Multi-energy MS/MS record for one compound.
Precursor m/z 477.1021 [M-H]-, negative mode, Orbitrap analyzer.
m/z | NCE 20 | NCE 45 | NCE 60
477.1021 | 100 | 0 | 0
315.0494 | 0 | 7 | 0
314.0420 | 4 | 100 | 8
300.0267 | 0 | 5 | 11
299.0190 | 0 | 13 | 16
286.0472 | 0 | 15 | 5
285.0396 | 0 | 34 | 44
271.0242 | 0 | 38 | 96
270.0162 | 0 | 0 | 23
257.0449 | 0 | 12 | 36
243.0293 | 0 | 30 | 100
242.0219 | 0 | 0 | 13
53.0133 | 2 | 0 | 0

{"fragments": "314.0420 C16H10O7-, 300.0267 C15H8O7-, 299.0190 C15H7O7-, 286.0472 C15H10O6-, 285.0396 C15H9O6-, 271.0242 C14H7O6-, 270.0162 C14H6O6-, 257.0449 C14H9O5-", "formula": "C22H22O12", "np_class": "Shikimates and Phenylpropanoids; Flavonoids", "smiles": "COc1cc(-c2oc3cc(O)cc(O)c3c(=O)c2OC2OC(CO)C(O)C(O)C2O)ccc1O", "name": "isorhamnetin-3-O-glucoside"}
